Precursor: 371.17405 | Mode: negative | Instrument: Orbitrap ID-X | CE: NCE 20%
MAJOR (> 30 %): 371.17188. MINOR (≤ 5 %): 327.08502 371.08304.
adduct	[M-H]-
candidate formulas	C17H29N2O5P (-0.2 ppm), C20H20N8 (+0.6 ppm), C18H35Cl2FS (-2.0 ppm), C10H29N8O3PS (-2.1 ppm), C11H29ClN8O2S (-2.5 ppm); 36 CHNOPSFCl formulas within 5 ppm
formula	C20H20N8
